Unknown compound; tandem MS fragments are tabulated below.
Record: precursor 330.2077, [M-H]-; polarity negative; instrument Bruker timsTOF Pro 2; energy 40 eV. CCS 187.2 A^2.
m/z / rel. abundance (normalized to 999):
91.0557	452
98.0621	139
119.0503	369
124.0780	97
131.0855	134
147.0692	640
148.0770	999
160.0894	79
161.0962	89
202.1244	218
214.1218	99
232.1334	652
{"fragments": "232.1334 C14H18NO2-, 148.0770 C9H10NO-, 147.0692 C9H9NO-, 119.0503 C8H7O-, 91.0557 C7H7-", "formula": "C20H29NO3", "smiles": "O=C(CC1(O)CCCCC1)NC(CC1CCOC1)c1ccccc1"}
